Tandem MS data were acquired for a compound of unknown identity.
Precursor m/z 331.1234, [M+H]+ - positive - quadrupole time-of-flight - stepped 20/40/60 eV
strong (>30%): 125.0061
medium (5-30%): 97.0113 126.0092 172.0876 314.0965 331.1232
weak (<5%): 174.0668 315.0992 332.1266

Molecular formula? C16H18N4O2S. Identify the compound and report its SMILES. Cc1ccsc1C(=O)N1CCN(c2ncccc2C(N)=O)CC1.
